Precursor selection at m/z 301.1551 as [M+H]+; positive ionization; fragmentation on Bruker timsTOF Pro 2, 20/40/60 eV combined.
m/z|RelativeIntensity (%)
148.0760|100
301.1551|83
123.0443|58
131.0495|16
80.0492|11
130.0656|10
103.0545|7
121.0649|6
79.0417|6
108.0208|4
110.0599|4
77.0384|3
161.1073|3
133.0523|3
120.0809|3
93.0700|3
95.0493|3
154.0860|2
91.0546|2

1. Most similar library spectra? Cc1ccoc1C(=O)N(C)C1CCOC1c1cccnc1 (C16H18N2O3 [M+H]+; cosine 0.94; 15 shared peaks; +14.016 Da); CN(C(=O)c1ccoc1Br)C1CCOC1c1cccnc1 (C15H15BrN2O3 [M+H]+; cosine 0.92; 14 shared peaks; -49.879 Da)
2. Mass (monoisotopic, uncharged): 300.1474
3. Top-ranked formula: C17H20N2O3
4. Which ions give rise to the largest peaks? 148.0760 C9H10NO+; 131.0495 C9H7O+; 130.0656 C9H8N+; 123.0443 C7H7O2+; 121.0649 C8H9O+; 103.0545 C8H7+; 80.0492 C5H6N+; 79.0417 C5H5N+
5. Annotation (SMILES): C1(N(C)C(=O)c2ccoc2CC)CCOC1c1cccnc1
6. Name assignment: 2-ethyl-N-methyl-N-[(2R,3S)-2-(pyridin-3-yl)oxolan-3-yl]furan-3-carboxamide
